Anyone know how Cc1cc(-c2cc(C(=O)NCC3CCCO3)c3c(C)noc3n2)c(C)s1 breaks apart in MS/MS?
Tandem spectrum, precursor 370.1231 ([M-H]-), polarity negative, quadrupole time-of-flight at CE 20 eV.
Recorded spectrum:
strong (>30%): 202.0331 243.0602 [C13H11N2OS-] 370.1238 [C19H20N3O3S-]
medium (5-30%): 216.0493 343.1131 [C18H19N2O3S-]
Collision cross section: 195.2
